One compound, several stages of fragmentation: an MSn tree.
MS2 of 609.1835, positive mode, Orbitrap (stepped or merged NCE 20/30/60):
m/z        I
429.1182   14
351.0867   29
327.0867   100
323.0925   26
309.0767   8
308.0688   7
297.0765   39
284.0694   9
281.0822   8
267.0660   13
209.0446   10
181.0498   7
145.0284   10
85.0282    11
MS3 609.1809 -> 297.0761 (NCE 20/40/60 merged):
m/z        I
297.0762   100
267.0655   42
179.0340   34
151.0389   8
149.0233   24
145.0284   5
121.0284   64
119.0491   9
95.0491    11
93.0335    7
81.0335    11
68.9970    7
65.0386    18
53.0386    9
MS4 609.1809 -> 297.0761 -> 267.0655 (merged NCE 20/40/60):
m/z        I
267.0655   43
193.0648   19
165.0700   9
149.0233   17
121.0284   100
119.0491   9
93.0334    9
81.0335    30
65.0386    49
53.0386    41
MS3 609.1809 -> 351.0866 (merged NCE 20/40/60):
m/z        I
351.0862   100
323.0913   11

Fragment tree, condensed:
C28H33O15+ -(C11H20O10)-> C17H13O5+ -(CH2O)-> C16H11O4+
C28H33O15+ -(C8H18O9)-> C20H15O6+
What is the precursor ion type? [M+H]+. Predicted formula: C28H32O15. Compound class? Flavonoid glycosides. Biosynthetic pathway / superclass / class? Shikimates and Phenylpropanoids / Flavonoids / Flavones. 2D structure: COc1cc2oc(-c3ccc(O)cc3)cc(=O)c2c(O)c1C1OC(CO)C(O)C(O)C1OC1OC(CO)C(O)C(O)C1O. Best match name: Spinosin. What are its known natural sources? Ziziphus jujuba, Ziziphus spina-christi.
